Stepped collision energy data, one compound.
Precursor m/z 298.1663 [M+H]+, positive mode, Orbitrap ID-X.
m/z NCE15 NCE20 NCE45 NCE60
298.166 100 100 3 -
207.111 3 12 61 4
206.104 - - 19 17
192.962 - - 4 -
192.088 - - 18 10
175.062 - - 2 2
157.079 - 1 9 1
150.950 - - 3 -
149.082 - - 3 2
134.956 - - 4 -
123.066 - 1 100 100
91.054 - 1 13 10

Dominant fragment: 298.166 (C16H20N5O+) at low energy, 123.066 (C5H7N4+) at high energy.
FORMULA	C16H19N5O
SMILES	Cn1ncc(-c2noc(C(C)(C)Cc3ccccc3)n2)c1N
